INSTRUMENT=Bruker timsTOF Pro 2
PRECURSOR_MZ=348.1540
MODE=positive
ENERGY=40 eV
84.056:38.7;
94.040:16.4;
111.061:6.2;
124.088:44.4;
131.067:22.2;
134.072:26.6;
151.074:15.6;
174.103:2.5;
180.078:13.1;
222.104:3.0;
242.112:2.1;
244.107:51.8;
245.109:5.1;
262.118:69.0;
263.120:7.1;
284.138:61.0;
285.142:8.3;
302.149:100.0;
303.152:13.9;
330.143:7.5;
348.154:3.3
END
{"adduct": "[M+H]+", "neutral_mass": "347.1457", "formula": "C15H20F3N3O3", "smiles": "CC(C)(C(=O)O)n1ccc(NC(=O)C2CCCC(C(F)(F)F)C2)n1"}
